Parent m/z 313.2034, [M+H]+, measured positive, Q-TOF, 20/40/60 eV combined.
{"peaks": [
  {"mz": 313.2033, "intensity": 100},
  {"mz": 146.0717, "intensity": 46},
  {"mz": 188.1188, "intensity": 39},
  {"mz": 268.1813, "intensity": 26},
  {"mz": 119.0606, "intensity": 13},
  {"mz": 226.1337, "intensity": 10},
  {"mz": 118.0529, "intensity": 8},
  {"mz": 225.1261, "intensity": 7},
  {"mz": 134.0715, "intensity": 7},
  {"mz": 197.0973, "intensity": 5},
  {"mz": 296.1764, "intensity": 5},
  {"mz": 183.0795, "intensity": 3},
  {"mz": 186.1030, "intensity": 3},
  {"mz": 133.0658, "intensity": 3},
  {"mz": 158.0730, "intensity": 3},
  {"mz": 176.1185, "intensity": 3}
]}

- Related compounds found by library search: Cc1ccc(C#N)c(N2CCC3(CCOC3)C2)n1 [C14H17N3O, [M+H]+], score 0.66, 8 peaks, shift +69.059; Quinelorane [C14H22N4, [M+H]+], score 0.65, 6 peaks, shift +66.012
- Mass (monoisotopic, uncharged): 312.1950
- Possible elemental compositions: C16H29N2O2P (-1.7 ppm), C18H24N4O (+3.6 ppm), C15H28N4OS (-7.2 ppm); 18 CHNOPSFCl formulas within 10 ppm
- So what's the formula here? C18H24N4O
- Major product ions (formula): 268.1813 C17H22N3+, 226.1337 C14H16N3+, 188.1188 C11H14N3+, 146.0717 C8H8N3+, 119.0606 C7H7N2+
- Neutral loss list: CH3NO (formamide (or NH3 + CO)) to 268.1813
- How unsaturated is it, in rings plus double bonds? 9
- Can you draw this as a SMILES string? C1CCCC12CNC2C(=O)Nc1nc2ccccc2n1CCC
